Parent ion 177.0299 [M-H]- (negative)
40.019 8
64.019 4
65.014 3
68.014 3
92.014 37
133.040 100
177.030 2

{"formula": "C8H6N2O3", "precursor_ion": "C8H5N2O3-", "fragments": "133.040 C7H5N2O-, 65.014 C3HN2-", "groups": "carboxylic acid; furan; pyrazole", "smiles": "O=C(O)c1cc(-c2ccco2)[nH]n1", "instrument": "Orbitrap ID-X", "collision_energy": "NCE 20"}
